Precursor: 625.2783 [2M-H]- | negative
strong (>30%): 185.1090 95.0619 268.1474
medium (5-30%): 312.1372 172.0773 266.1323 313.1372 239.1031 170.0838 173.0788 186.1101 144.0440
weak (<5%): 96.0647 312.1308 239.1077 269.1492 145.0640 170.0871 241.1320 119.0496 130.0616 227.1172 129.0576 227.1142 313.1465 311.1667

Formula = C17H19N3O3
Smiles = Cc1cc(C)n(Cc2ccc(C(=O)NC3(C(=O)O)CC3)cc2)n1
Instrument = Bruker timsTOF Pro 2
Collision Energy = 60 eV
Ccs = 257.5
